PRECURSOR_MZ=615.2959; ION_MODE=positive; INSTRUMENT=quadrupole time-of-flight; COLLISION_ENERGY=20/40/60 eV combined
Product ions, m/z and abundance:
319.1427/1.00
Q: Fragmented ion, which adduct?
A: [2M+Na]+
Q: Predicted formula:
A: C18H20N2O2
Q: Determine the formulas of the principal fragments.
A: 319.1427 C18H20N2NaO2+
